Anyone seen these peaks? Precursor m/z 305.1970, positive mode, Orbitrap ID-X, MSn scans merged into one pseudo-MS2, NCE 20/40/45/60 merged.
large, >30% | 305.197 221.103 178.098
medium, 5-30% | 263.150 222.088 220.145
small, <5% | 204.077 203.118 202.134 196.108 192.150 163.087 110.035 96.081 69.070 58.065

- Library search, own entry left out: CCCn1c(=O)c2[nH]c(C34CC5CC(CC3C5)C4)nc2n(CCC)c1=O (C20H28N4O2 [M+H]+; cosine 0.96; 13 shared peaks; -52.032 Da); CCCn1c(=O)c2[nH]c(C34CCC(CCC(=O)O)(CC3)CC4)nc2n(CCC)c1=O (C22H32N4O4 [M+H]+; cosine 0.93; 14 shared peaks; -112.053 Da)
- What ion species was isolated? [M+H]+
- Neutral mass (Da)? 304.1899
- From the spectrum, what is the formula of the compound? C16H24N4O2
- Fragmentation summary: 263.150 C13H19N4O2+; 221.103 C10H13N4O2+; 69.070 C5H9+
- Compound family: Purines and purine derivatives
- Anyone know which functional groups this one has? imidazole; pyrimidine
- Annotated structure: CCCn1c(=O)c2[nH]c(C3CCCC3)nc2n(CCC)c1=O
